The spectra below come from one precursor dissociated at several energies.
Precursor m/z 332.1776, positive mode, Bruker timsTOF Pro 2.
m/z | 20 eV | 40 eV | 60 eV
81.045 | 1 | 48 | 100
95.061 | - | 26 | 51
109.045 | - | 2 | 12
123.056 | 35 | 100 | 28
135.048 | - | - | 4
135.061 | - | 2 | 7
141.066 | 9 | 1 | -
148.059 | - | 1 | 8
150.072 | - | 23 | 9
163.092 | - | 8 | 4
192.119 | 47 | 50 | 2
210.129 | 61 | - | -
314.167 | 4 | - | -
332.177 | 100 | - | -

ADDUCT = [M+H]+
FRAGMENTS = 210.129 C12H17FNO+; 192.119 C12H15FN+; 150.072 C9H9FN+; 109.045 C7H6F+
FORMULA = C18H22FN3O2
SMILES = O=C(CCc1cnc[nH]1)N1CCC(O)(Cc2ccccc2F)CC1
